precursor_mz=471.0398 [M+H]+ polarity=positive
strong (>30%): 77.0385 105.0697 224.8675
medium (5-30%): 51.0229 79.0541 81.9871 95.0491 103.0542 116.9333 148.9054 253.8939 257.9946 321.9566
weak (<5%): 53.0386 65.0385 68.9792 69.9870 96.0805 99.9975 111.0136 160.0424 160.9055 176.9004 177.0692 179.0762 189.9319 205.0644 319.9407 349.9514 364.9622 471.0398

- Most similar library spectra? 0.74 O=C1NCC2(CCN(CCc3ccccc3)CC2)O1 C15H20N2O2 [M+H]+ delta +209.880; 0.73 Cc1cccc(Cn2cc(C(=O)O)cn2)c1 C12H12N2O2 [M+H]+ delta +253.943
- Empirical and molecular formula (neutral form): C19H23BrN2O3S2
- Annotated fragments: 224.8675 C4H2BrO2S2+; 105.0697 C8H9+; 77.0385 C6H5+
- Hallmark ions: 77.0385 = phenyl
- Identify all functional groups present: amide, sulfonamide, benzene ring, piperidine, thiophene, aryl bromide
- Best-matching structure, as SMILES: Cc1ccccc1CNC(=O)C1(C)CCN(S(=O)(=O)c2ccc(Br)s2)CC1
- Record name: 1-[(5-BROMOTHIOPHEN-2-YL)SULFONYL]-4-METHYL-N-[(2-METHYLPHENYL)METHYL]PIPERIDINE-4-CARBOXAMIDE
- Instrument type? Orbitrap ID-X, MSn scans merged into one pseudo-MS2
- Which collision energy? stepped or merged NCE 20/30/40/60
